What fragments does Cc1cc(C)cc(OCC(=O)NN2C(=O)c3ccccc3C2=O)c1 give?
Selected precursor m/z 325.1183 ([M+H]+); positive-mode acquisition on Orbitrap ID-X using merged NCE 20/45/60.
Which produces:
79.0537 5
91.0538 13
105.0694 13
107.0852 4
123.0800 8
130.0283 37
131.0852 8
133.0757 5
135.0802 14
148.0388 6
163.0502 4
163.0754 10
175.0502 58
180.0275 6
207.0386 66
247.0867 4
325.1167 100
